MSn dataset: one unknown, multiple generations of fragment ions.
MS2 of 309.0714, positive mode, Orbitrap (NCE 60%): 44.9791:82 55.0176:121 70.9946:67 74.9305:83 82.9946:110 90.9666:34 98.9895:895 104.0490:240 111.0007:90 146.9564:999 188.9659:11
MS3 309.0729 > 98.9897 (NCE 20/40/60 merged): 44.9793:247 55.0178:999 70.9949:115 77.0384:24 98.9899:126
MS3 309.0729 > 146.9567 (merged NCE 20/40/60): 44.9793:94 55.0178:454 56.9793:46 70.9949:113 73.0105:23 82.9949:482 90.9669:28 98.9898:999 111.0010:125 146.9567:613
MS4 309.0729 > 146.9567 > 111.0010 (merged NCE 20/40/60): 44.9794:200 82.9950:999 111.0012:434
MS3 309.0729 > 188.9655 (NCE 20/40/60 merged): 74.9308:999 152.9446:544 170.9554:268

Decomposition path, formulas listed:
C14H17N2O2S2+ -(C10H14N2)-> C4H3O2S2+
What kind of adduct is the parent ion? [M+H]+. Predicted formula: C14H16N2O2S2. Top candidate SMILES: CCCN=C(NS(=O)(=O)c1cccs1)c1ccccc1.
